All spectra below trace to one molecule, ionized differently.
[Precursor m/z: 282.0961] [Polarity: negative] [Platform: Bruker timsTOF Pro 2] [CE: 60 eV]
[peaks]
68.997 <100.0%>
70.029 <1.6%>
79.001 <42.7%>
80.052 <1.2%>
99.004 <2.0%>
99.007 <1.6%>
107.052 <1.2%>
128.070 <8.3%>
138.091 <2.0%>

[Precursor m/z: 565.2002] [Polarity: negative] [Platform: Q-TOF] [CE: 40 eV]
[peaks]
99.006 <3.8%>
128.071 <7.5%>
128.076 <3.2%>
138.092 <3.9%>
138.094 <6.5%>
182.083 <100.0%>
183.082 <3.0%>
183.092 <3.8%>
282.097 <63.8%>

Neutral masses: 283.1034 from 282.0961 as [M-H]-, 283.1037 from 565.2002 as [2M-H]-.
1. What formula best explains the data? C11H16F3NO4
2. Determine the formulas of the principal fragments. from the [2M-H]- precursor, 182.083 C9H12NO3-, 138.092 C8H12NO-, 128.071 C6H10NO2-, 99.006 C2H2F3O-
3. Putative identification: 3-methyl-1-[3-(2,2,2-trifluoroethoxy)propanoyl]pyrrolidine-3-carboxylic acid
4. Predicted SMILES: C(OCCC(=O)N1CCC(C)(C(=O)O)C1)C(F)(F)F
